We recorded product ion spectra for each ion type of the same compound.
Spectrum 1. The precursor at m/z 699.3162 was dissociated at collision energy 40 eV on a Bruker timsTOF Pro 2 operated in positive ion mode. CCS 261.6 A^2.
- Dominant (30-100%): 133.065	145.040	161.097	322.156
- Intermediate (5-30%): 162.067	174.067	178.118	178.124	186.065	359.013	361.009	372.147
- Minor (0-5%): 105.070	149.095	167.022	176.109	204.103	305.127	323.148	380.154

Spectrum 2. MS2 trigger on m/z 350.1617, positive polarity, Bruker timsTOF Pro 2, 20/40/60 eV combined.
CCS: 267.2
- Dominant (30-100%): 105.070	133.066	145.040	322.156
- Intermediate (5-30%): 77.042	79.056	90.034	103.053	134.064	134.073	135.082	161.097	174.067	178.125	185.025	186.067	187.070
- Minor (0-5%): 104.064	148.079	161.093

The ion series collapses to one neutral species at 349.1545 from 699.3162 as [2M+H]+; 349.1544 from 350.1617 as [M+H]+.
- Give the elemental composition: C19H19N5O2
- What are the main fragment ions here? from the [2M+H]+ precursor, 178.124 C11H16NO+; 161.097 C11H13O+; 133.065 C9H9O+; 105.070 C8H9+
- Write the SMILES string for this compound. c1cccc(-n2cnnn2)c1C(=O)N1CCc2ccc(OCC)cc2C1
- Compound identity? 7-ethoxy-2-[2-(1H-1,2,3,4-tetrazol-1-yl)benzoyl]-1,2,3,4-tetrahydroisoquinoline
